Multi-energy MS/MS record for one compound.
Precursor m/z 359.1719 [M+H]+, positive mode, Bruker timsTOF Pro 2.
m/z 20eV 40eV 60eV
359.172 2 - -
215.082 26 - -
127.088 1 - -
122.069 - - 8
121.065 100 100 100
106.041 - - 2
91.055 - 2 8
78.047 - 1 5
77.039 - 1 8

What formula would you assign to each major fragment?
215.082 C12H11N2O2+, 121.065 C8H9O+
Molecular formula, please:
C18H22N4O4
Candidate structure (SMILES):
c1c(C(=O)N2CCOC(CC(N)=O)C2)cnn1Cc1ccc(OC)cc1
